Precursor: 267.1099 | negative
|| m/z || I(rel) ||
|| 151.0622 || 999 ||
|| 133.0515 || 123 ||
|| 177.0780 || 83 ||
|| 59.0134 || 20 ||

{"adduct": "[M-H]-", "formula": "C11H16N4O4", "class": "Imidazodiazepines", "smiles": "OCC1OC(n2cnc3c2NC=NCC3O)CC1O", "name": "pentostatin", "main_genus": "Streptomyces", "instrument": "Orbitrap ID-X", "collision_energy": "NCE 30%"}
